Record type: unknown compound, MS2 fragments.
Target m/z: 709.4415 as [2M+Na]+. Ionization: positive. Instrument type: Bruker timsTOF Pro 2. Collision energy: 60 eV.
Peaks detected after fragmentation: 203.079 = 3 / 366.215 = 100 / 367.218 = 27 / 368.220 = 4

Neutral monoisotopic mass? 343.2260
Elemental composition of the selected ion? C40H58N6NaO4+
Fragment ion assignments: 366.215 C20H29N3NaO2+
Which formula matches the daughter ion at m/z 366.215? C20H29N3NaO2+
Suggest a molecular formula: C20H29N3O2
rdbe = 8
Notes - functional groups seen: lactam; urea; benzene ring
Assigned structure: CC(C)(C)c1ccc(CNC(=O)NCC2CC(=O)N(C3CC3)C2)cc1
